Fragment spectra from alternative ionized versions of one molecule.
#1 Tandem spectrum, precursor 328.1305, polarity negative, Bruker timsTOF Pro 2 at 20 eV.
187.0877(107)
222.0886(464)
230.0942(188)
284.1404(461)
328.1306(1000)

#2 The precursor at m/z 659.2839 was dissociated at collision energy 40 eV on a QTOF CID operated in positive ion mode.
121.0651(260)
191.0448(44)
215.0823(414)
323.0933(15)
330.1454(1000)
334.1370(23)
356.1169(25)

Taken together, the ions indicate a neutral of 329.1378 from 328.1305 as [M-H]-; 329.1383 from 659.2839 as [2M+H]+.
Provide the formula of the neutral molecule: C17H19N3O4
Which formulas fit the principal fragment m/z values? from the [2M+H]+ precursor, 330.1454 C17H20N3O4+, 215.0823 C12H11N2O2+, 191.0448 C9H7N2O3+, 121.0651 C8H9O+
Give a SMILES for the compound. COc1ccc(Cn2cc(C(=O)N3CCC(C(=O)O)C3)cn2)cc1
